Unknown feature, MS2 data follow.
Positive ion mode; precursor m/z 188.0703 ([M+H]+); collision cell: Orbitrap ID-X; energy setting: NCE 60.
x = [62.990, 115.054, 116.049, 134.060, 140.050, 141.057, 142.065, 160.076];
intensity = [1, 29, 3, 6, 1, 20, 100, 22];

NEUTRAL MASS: 187.0633
PRECURSOR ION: C11H10NO2+
FRAGMENTS: 160.076 C10H10NO+; 142.065 C10H8N+; 141.057 C10H7N+
NEUTRAL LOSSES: CO (carbon monoxide) to 160.076, CH2O2 (formic acid (or H2O + CO)) to 142.065
FORMULA: C11H9NO2
RDBE: 8
GROUPS: carboxylic acid; benzene ring; pyridine
SMILES: O=C(O)Cc1cccc2cccnc12
NAME: Quinolin-8-yl-acetic acid
